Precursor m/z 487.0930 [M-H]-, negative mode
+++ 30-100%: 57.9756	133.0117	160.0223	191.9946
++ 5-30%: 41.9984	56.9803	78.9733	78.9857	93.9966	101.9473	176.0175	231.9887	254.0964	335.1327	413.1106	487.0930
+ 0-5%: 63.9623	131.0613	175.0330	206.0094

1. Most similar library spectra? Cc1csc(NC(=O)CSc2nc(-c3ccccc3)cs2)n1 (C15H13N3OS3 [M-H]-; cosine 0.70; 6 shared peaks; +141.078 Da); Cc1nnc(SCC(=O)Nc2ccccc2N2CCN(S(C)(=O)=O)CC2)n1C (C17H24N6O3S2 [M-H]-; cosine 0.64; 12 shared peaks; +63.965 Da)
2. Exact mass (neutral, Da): 488.1011
3. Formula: C22H24N4O3S3
4. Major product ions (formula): 191.9946 C9H6NS2-; 176.0175 C9H6NOS-; 93.9966 CH4NO2S-; 57.9756 CNS-; 56.9803 C2HS-
5. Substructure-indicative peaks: 41.9984 = cyanate
6. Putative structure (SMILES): CS(=O)(=O)N1CCN(c2ccccc2NC(=O)CSc2nc(-c3ccccc3)cs2)CC1
7. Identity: N-{2-[4-(methylsulfonyl)-1-piperazinyl]phenyl}-2-[(4-phenyl-1,3-thiazol-2-yl)sulfanyl]acetamide
8. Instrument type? Orbitrap ID-X, MSn scans merged into one pseudo-MS2
9. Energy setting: stepped or merged NCE 20/30/40/60
